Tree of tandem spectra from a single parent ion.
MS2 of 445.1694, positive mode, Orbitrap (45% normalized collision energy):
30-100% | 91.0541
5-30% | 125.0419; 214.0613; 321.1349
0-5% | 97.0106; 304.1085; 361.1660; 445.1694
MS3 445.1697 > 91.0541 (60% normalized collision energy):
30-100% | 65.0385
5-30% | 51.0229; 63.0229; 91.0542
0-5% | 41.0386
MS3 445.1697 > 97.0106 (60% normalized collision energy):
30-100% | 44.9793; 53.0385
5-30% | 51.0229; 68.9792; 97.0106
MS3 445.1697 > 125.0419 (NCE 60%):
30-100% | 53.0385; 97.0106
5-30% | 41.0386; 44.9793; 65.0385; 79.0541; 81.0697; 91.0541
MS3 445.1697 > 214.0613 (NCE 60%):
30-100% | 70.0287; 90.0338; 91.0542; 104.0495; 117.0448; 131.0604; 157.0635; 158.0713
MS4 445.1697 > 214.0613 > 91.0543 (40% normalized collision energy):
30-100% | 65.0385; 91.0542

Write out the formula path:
C25H25N4O2S+ -(C18H18N4O2S)-> C7H7+
C25H25N4O2S+ -(C20H20N4O2)-> C5H5S+
C25H25N4O2S+ -(C18H16N4O2)-> C7H9S+
C25H25N4O2S+ -(C14H17NS)-> C11H8N3O2+ -(C4HN3O2)-> C7H7+
1. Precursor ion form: [M+H]+
2. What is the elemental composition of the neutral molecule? C25H24N4O2S
3. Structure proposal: CCC(NC(=O)c1ccc2c(c1)nc1n2CCN(Cc2ccccc2)C1=O)c1cccs1
